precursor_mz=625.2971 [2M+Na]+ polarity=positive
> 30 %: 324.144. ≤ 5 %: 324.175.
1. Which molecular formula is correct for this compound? C15H19N5O2
2. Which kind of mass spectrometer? Bruker timsTOF Pro 2
3. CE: 60 eV
4. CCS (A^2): 245.0
